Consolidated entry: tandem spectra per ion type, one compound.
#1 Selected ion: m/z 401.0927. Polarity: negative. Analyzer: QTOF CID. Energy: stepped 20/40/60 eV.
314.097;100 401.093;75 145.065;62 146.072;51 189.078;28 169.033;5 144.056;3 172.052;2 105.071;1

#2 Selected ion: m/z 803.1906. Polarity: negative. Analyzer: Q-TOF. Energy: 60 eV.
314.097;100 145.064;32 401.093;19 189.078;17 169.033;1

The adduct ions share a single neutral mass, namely 402.1000 from 401.0927 as [M-H]-; 402.0989 from 803.1906 as [2M-H]-.
Formula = C18H18N4O5S
Fragments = from the [M-H]- precursor, 189.078 C9H9N4O-; 169.033 C8H9O2S-; 146.072 C8H8N3-
Name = 2,6-dimethyl-3-{[2-methyl-3-(5-oxo-4,5-dihydro-1H-1,2,4-triazol-4-yl)phenyl]sulfamoyl}benzoic acid
Smiles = Cc1ccc(S(=O)(=O)Nc2cccc(-n3cn[nH]c3=O)c2C)c(C)c1C(=O)O
